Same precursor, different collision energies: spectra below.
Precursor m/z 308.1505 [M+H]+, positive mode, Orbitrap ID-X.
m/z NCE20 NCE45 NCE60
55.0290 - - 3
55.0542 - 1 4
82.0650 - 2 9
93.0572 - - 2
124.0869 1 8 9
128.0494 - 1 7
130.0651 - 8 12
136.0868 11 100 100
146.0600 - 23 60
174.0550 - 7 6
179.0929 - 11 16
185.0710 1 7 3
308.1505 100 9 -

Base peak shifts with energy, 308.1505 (C17H18N5O+) first, then 136.0868 (C7H10N3+) at the top of the ramp.
Q: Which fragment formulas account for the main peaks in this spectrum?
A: 179.0929 C8H11N4O+, 136.0868 C7H10N3+, 130.0651 C9H8N+
Q: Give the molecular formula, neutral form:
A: C17H17N5O
Q: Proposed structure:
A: O=C(NCc1nnc2n1CCCC2)c1ccc2ccccc2n1
